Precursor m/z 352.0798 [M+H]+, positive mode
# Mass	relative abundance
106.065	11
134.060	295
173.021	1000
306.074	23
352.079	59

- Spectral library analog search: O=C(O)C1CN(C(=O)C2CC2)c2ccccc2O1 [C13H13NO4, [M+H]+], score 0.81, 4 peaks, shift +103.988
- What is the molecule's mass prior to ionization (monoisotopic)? 351.0718
- Which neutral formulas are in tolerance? C17H12F3NO4 (+1.9 ppm), C13H14N5O5P (-2.1 ppm), C10H20F2NO6PS (+2.3 ppm), C10H17F3NO7P (+8.7 ppm), C16H18NO4PS (+8.9 ppm); 105 CHNOPSFCl formulas within 10 ppm
- Formula: C17H12F3NO4
- Main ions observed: 173.021 C8H4F3O+, 134.060 C8H8NO+
- SMILES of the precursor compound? c12ccccc1N(C(=O)c1cccc(C(F)(F)F)c1)CC(C(=O)O)O2
- Which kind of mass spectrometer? Bruker timsTOF Pro 2
- Collision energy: 20 eV
- CCS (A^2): 170.2
